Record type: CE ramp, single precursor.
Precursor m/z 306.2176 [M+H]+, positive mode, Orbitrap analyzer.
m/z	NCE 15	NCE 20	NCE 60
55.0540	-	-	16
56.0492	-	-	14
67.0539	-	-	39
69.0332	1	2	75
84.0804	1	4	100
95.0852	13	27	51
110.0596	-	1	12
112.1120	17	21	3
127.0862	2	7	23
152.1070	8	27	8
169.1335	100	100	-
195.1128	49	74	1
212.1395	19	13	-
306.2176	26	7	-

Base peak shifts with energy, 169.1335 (C9H17N2O+) first, then 84.0804 (C5H10N+) at the top of the ramp.
{"formula": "C17H27N3O2", "smiles": "O=C(NCC1=CCCCC1)NC1CCN(C(=O)C2CC2)CC1"}
